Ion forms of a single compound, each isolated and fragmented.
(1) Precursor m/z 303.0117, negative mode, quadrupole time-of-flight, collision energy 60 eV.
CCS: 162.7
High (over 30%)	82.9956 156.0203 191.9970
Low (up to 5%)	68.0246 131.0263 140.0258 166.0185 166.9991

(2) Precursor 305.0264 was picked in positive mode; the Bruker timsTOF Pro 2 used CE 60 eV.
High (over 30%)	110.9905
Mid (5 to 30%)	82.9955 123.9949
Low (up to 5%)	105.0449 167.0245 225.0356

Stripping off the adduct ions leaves 304.0190 from 303.0117 as [M-H]-; 304.0191 from 305.0264 as [M+H]+.
Which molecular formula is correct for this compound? C13H9ClN4OS. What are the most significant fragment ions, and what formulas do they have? from the [M+H]+ precursor, 123.9949 C6H3ClN+; 110.9905 C5H3OS+; 82.9955 C4H3S+. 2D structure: O=C(Nc1cc(Cl)ccc1-n1cncn1)c1cccs1.
